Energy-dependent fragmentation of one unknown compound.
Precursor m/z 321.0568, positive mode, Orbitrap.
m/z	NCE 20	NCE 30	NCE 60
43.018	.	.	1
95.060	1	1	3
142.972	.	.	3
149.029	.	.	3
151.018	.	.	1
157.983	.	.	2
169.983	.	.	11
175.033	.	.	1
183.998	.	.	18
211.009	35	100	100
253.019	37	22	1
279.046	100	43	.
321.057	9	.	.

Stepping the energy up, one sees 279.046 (C12H12ClN4S+) lose its lead to 211.009 (C9H8ClN2S+).
adduct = [M+H]+
fragments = 279.046 C12H12ClN4S+; 253.019 C11H10ClN2OS+; 211.009 C9H8ClN2S+; 169.983 C7H5ClNS+
formula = C14H13ClN4OS
smiles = CC(=O)N(CCn1cccn1)c1nc2c(Cl)cccc2s1
